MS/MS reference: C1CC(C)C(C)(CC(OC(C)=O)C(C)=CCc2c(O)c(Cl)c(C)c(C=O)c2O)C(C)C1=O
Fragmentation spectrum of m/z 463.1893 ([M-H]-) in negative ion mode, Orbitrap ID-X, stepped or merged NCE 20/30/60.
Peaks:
S (above 30% of base peak): [403.166	209.001]
M (5-30%): [59.014	213.055	463.187	228.079	264.055	227.071	271.024]
W (below 5%): [181.006]
